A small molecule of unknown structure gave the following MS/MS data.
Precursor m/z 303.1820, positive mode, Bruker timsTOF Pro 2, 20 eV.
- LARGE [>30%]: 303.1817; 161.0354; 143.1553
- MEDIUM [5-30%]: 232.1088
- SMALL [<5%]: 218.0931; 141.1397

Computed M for [M+H]+: 303.1820 - 1.0073 = 302.1747
10 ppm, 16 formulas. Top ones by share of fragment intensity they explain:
C9H22N10S -0.8 ppm, 100%
C16H22N4O2 +1.5 ppm, 100%
C11H23ClN8 +4.3 ppm, 100%
C11H22F4N4O +5.8 ppm, 100%
C9H19FN10O +6.6 ppm, 100%
The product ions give C16H22N4O2 and C9H22N10S the same support; formula: C16H22N4O2 (+1.5 ppm, RDBE 8).
Sub-formulas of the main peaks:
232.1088 C12H14N3O2+, loss of C4H9N
218.0931 C11H12N3O2+, loss of C5H11N
161.0354 C8H5N2O2+, loss of C8H18N2
143.1553 C8H19N2+, loss of C8H4N2O2
Fragmentation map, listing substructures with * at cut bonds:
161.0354 *C(=O)c1cc(-c2ccoc2)n[nH]1
143.1553 *N1CCCN(C)CC1CC
This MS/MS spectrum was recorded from C(=O)(c1cc(-c2ccoc2)n[nH]1)N1CCCN(C)CC1CC, which has the formula C16H22N4O2.
